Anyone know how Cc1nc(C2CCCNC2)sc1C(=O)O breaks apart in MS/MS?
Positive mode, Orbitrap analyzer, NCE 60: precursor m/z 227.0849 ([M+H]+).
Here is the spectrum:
(44.049,20)
(70.065,26)
(100.021,12)
(112.021,19)
(113.029,13)
(128.016,11)
(154.068,13)
(156.011,100)
(157.019,95)
(170.027,11)
(198.058,62)
